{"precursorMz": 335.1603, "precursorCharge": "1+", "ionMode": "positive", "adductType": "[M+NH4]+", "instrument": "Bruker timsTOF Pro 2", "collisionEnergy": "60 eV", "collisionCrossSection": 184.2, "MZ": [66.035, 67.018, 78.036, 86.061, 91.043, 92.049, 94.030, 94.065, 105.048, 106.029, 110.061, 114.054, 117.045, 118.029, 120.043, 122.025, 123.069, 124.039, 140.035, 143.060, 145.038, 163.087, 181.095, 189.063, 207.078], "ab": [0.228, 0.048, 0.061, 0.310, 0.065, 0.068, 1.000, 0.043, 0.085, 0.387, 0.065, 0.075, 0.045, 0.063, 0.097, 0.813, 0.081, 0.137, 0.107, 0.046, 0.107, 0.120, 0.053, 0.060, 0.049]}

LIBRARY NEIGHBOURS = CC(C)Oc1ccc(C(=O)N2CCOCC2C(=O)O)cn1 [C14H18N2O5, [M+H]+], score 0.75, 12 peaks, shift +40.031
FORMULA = C17H19NO5
FRAGMENTS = 124.039 C6H6NO2+; 123.069 C7H9NO+; 122.025 C6H4NO2+; 120.043 C7H6NO+; 106.029 C6H4NO+; 94.030 C5H4NO+; 92.049 C6H6N+; 91.043 C6H5N+
SMILES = CCc1oc(C(=O)Nc2cc(COC)cc(C(=O)O)c2)cc1C
